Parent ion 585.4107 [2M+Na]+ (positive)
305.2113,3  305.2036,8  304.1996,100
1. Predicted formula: C15H27N3O2
2. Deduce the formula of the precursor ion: C30H54N6NaO4+
3. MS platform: Bruker timsTOF Pro 2
4. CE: 60 eV
5. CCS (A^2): 244.8
